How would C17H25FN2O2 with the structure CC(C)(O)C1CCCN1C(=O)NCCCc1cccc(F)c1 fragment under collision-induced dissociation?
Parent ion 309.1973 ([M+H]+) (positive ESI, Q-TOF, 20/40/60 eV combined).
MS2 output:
strong (>30%): 112.113 [C7H14N+] 291.187 [C17H24FN2O+]
medium (5-30%): 84.082 [C5H10N+] 96.082 [C6H10N+] 97.089 [C6H11N+]
weak (<5%): 95.086 [C7H11+] 109.045 [C7H6F+] 309.198 [C17H26FN2O2+]
CCS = 168.5
